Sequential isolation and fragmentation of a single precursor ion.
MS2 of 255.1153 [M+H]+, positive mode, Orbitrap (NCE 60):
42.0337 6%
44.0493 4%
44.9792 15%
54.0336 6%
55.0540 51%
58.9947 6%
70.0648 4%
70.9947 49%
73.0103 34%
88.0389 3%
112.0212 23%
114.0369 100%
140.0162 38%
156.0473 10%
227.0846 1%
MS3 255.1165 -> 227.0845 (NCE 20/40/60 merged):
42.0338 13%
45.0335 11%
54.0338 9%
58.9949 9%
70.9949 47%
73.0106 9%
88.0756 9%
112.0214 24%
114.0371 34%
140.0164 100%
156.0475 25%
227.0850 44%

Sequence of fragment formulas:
C12H19N2O2S+ -(C2H4)-> C10H15N2O2S+
Top-ranked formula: C12H18N2O2S
Any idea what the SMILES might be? Cc1nc(C)c(C(=O)N(CCO)C2CCC2)s1
